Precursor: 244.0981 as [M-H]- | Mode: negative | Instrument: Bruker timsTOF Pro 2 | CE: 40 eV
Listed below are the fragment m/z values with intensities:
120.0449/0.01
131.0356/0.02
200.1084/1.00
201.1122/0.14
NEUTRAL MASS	245.1052
PRECURSOR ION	C14H14NO3-
FRAGMENTS	200.1084 C13H14NO-
NEUTRAL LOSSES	CO2 (carbon dioxide) to 200.1084
FORMULA	C14H15NO3
RDBE	8
GROUPS	carboxylic acid, amide, benzene ring
NAME	4-(4-methylidenepiperidine-1-carbonyl)benzoic acid
SMILES	C=C1CCN(C(=O)c2ccc(C(=O)O)cc2)CC1
